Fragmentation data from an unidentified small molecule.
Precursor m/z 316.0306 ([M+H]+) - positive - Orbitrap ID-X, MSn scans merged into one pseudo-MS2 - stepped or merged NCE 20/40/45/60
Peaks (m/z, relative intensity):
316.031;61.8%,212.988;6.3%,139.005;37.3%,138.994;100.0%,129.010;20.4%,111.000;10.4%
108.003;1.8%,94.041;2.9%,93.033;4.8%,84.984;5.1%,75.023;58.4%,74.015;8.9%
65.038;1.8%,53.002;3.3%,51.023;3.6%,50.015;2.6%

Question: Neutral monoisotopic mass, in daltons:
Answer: 315.0233
Question: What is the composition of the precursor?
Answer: C15H11ClN3OS+
Question: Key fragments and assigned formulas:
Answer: 138.994 C7H4ClO+; 111.000 C6H4Cl+; 75.023 C6H3+; 74.015 C6H2+
Question: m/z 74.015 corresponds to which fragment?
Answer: C6H2+
Question: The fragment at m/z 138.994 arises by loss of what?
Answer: C8H7N3S
Question: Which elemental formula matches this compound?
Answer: C15H10ClN3OS
Question: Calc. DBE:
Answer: 12
Question: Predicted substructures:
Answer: amide; benzene ring; aryl chloride
Question: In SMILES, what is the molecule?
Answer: c1(C(=O)Nc2nc(-c3ccccc3)ns2)ccccc1Cl
